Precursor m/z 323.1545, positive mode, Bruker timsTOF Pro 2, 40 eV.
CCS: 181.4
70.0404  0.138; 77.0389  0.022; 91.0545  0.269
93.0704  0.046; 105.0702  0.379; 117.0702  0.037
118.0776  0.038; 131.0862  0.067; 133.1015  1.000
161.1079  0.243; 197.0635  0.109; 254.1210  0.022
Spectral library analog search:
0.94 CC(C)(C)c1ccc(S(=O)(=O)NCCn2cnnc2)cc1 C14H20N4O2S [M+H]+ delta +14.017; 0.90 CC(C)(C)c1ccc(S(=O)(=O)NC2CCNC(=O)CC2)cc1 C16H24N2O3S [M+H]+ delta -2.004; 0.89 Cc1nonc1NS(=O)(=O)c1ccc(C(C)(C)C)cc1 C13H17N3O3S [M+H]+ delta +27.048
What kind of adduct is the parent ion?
[M+H]+
Formula:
C15H22N4O2S
Proposed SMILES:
N(C(C)Cn1cncn1)S(=O)(=O)c1ccc(C(C)(C)C)cc1
What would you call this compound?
4-tert-butyl-N-[1-(1H-1,2,4-triazol-1-yl)propan-2-yl]benzene-1-sulfonamide
